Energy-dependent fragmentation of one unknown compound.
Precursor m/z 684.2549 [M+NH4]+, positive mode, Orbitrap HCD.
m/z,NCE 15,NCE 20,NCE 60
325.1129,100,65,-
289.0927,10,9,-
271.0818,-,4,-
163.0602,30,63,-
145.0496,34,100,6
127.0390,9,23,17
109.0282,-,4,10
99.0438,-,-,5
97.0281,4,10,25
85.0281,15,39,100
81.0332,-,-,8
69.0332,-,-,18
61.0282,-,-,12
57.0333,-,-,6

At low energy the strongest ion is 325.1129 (C12H21O10+), but at high energy 85.0281 (C4H5O2+) outgrows it.
1. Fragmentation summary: 325.1129 C12H21O10+, 163.0602 C6H11O5+, 145.0496 C6H9O4+, 127.0390 C6H7O3+, 97.0281 C5H5O2+, 85.0281 C4H5O2+, 69.0332 C4H5O+, 61.0282 C2H5O2+
2. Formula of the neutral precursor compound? C24H42O21
3. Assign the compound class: Organic oxygen compounds > Organooxygen compounds > Carbohydrates and carbohydrate conjugates
4. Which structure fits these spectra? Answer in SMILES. OCC1OC(OCC2OC(OCC3OC(OCC4OC(O)C(O)C(O)C4O)C(O)C(O)C3O)C(O)C(O)C2O)C(O)C(O)C1O
5. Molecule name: Isomaltotetraose
6. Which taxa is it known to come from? Lentinula edodes
